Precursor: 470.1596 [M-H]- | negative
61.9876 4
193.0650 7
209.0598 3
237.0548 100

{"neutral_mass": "471.1682", "formula": "C28H25NO6", "fragments": "237.0548 C15H9O3-; 193.0650 C14H9O-", "name": "EiM07-19709", "smiles": "COC(=O)C(Cc1ccccc1)NC(=O)C(C)Oc1ccc2c(-c3ccccc3)cc(=O)oc2c1", "instrument": "Orbitrap ID-X", "collision_energy": "NCE 60%"}
